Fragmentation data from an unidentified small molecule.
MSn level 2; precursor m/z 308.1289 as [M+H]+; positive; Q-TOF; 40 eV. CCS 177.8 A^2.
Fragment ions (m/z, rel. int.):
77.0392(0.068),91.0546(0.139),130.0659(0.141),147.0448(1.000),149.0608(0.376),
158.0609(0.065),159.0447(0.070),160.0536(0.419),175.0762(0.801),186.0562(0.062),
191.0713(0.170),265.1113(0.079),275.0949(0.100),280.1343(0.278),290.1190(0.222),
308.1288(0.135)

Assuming [M+H]+, what neutral mass results? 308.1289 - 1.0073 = 307.1216 Da.
Tolerance 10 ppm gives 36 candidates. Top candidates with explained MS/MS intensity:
C12H17N7OS +0.3 ppm, 100%
C16H18FNO4 -1.2 ppm, 100%
C19H17NO3 +2.5 ppm, 100%
C14H18ClN5O +5.3 ppm, 100%
C13H18N5O2P +5.9 ppm, 100%
Parsimony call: C19H17NO3 (+2.5 ppm, RDBE 12) beats C12H17N7OS, which covers the fragments equally but needs more heteroatom kinds.
Fragment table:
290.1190 C19H16NO2+, loss of water (H2O)
280.1343 C18H18NO2+, loss of carbon monoxide (CO)
175.0762 C11H11O2+, loss of C8H7NO
160.0536 C10H8O2+, loss of C9H10NO
147.0448 C9H7O2+, loss of C10H11NO
Rough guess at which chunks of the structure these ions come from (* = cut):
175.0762 *c1cc(=O)c2cc(CC)ccc2o1
160.0536 *Cc1ccc2oc(*)cc(=O)c2c1
147.0448 *c1ccc2oc(*)cc(=O)c2c1
Solution: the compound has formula C19H17NO3 and SMILES c1(NC(=O)c2cc(=O)c3cc(CC)ccc3o2)ccccc1C.
